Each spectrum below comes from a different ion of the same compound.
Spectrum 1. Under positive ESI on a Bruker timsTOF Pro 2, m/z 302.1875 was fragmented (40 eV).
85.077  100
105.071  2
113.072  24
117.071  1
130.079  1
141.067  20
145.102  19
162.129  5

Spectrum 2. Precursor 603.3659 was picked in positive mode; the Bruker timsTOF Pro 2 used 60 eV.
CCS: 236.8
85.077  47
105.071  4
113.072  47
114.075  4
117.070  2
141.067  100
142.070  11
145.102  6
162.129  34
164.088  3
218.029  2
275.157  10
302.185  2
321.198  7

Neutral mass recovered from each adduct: 301.1802 from 302.1875 as [M+H]+, 301.1793 from 603.3659 as [2M+H]+.
Formula	C17H23N3O2
Fragments	from the [M+H]+ precursor, 162.129 C11H16N+, 145.102 C11H13+, 141.067 C6H9N2O2+, 113.072 C5H9N2O+, 85.077 C4H9N2+
Smiles	Cc1ccccc1C1CCCN1C(=O)CN1CCNCC1=O
